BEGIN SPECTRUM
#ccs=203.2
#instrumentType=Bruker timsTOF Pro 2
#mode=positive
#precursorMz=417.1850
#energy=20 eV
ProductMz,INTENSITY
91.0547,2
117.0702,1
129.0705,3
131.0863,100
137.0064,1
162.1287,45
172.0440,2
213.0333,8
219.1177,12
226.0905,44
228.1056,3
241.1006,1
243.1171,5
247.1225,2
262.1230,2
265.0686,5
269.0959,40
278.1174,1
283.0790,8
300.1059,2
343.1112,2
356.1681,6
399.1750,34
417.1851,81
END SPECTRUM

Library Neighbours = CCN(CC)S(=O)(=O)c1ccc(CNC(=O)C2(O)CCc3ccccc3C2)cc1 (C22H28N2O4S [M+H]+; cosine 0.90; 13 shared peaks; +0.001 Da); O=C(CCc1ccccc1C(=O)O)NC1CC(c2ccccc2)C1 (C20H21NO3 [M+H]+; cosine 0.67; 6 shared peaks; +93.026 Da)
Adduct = [M+H]+
Candidate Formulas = C19H29FN2O5S (-1.0 ppm), C22H28N2O4S (+1.8 ppm), C19H32ClF3O2S (+3.3 ppm), C23H21FN6O (+3.9 ppm); 136 CHNOPSFCl formulas within 10 ppm
Formula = C22H28N2O4S
Fragments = 226.0905 C11H16NO2S+, 162.1287 C11H16N+, 131.0863 C10H11+
Smiles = CC(C)CNS(=O)(=O)c1ccc(CNC(=O)C2(O)CCc3ccccc3C2)cc1
